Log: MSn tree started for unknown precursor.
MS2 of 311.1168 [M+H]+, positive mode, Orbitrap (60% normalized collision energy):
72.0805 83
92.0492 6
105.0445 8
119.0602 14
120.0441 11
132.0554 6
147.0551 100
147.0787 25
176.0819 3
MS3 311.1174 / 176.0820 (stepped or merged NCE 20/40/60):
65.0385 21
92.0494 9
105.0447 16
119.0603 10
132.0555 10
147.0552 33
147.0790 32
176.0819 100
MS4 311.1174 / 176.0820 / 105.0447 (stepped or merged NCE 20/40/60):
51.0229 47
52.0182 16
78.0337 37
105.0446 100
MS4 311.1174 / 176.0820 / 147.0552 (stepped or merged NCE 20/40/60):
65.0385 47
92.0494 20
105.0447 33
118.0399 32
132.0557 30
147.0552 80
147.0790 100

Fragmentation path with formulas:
C13H19N4O3S+, minus C4H9NO2S gives C9H10N3O+, minus C3H5NO gives C6H5N2+
C13H19N4O3S+, minus C4H9NO2S gives C9H10N3O+, minus CH3N gives C8H7N2O+
{"formula": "C13H18N4O3S", "smiles": "o1ccc(-c2cnn(CCNS(=O)(=O)N3CCCC3)c2)c1"}
